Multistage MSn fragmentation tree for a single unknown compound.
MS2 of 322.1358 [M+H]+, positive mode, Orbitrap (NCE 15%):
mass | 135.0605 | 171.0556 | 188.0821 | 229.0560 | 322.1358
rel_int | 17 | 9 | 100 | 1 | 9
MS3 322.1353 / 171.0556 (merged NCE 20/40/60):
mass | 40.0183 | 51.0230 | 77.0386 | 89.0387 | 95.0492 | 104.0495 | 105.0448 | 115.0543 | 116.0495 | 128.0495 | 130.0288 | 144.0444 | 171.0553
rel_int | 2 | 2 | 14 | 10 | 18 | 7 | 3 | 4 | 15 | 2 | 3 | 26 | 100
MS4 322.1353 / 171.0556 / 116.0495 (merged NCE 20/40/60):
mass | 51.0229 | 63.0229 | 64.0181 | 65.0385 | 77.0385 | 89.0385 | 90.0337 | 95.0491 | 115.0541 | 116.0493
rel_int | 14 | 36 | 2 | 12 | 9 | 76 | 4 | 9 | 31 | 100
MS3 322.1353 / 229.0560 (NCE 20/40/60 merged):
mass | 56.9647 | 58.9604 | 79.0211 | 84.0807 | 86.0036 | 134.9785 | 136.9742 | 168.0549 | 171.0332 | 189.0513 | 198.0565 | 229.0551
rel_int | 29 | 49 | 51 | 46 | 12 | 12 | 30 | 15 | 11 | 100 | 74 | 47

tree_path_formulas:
C19H17FN3O+, minus C9H10FN gives C10H7N2O+, minus C2HNO gives C8H6N+
Based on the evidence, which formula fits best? C19H16FN3O. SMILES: O=C(NC1CCc2ccc(F)cc21)c1cn[nH]c1-c1ccccc1.
